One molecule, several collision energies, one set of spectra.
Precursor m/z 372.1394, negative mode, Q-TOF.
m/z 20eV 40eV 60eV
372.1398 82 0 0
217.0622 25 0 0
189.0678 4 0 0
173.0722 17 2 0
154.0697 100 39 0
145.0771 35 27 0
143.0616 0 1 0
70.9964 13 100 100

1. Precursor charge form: [M-H]-
2. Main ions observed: 217.0622 C11H9N2O3-, 173.0722 C10H9N2O-, 154.0697 C8H12NS-, 145.0771 C9H9N2-
3. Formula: C19H23N3O3S
4. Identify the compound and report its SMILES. c1cc(CNC(=O)c2sc(C(C)(C)C)nc2C)cc(N2CCOC2=O)c1
